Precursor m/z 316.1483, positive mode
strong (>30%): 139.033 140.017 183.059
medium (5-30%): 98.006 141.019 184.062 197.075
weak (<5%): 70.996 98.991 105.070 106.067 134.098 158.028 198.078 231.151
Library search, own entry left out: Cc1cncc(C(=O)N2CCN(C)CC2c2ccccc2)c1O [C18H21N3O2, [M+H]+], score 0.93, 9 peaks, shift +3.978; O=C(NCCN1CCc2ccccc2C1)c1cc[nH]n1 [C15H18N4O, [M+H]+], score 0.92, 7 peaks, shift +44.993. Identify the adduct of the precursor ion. [M+H]+. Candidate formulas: C12H24F2NO4P (-0.2 ppm), C17H21N3OS (+1.6 ppm), C9H25N5O3S2 (+3.6 ppm), C14H19F6N (-3.6 ppm), C8H20F2N7O2P (+8.3 ppm); 34 CHNOPSFCl formulas within 10 ppm. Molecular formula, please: C17H21N3OS. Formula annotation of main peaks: 183.059 C8H11N2OS+; 140.017 C6H6NOS+; 139.033 C6H7N2S+. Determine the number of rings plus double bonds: 9. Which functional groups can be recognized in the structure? amide, tertiary amine, benzene ring, piperazine, thiazole. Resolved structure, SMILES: Cc1nc(C(=O)N2CCN(C)CC2c2ccccc2)c(C)s1. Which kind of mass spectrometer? Bruker timsTOF Pro 2. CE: 40 eV. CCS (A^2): 177.5.
